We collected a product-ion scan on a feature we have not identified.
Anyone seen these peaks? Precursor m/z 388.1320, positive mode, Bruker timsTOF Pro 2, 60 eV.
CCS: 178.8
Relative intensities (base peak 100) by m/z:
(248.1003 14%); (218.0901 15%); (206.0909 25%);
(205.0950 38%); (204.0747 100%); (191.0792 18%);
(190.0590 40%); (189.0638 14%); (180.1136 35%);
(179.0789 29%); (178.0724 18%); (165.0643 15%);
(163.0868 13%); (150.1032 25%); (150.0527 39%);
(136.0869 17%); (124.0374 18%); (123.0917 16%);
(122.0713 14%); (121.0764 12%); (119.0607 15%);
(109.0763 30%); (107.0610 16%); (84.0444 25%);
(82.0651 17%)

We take [M+H]+, so the intact neutral weighs 388.1320 - 1.0073 = 387.1247 Da.
Got 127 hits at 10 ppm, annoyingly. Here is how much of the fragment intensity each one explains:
C14H19ClF5N5 -0.5 ppm, 100%
C20H14FN7O +0.9 ppm, 100%
C12H15F6N7O +1.3 ppm, 100%
C14H21F4N3O3S +1.9 ppm, 100%
Although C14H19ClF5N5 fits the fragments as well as C14H21F4N3O3S does, the formula is C14H21F4N3O3S (+1.9 ppm, RDBE 4).
Breaking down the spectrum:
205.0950 C9H12F3N2+, loss of C5H10FNO3S
204.0747 C8H9F3N3+, loss of C6H13FO3S
180.1136 C9H14N3O+, loss of C5H8F4O2S
179.0789 C7H10F3N2+, loss of C7H12FNO3S
109.0763 C6H9N2+, loss of C8H13F4NO3S
Here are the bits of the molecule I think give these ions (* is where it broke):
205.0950 *CC(*)c1c(C)nn(CC(F)(F)F)c1C
180.1136 *N1CCOCC1c1c(C)nn(*)c1C
179.0789 *c1c(C)nn(CC(F)(F)F)c1C
109.0763 *Cn1nc(C)c(*)c1C
Solution: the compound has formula C14H21F4N3O3S and SMILES n1(CC(F)(F)F)nc(C)c(C2COCCN2S(=O)(=O)CCCF)c1C.
